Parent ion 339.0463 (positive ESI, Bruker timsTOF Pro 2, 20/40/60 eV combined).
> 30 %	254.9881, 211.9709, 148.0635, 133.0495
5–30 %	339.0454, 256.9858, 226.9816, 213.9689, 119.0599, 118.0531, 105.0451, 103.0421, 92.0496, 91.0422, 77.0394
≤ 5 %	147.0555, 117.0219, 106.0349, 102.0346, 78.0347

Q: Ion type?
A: [M+H]+
Q: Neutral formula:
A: C13H15BrN4O2
Q: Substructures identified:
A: alcohol, methoxy, benzene ring, aryl bromide
Q: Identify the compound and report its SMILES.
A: COc1ccc(Br)c(-c2nnn(CC3(O)CCC3)n2)c1
